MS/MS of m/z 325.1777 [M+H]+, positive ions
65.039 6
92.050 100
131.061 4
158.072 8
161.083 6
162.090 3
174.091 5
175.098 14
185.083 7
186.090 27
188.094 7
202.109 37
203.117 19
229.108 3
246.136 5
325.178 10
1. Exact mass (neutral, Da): 324.1699
2. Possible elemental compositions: C17H20N6O (+1.7 ppm), C9H21F5N6O (+2.2 ppm), C11H25ClN6O3 (+8.5 ppm), C15H30Cl2N2O (-9.5 ppm); 34 CHNOPSFCl formulas within 10 ppm
3. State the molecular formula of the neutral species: C17H20N6O
4. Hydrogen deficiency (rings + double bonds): 11
5. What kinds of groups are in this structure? alcohol; pyridine; pyrazole
6. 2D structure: Cc1cc(C)n(-c2cncc(N(CCO)Cc3cccnc3)n2)n1
7. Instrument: Bruker timsTOF Pro 2
8. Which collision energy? 40 eV
9. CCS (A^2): 173.6
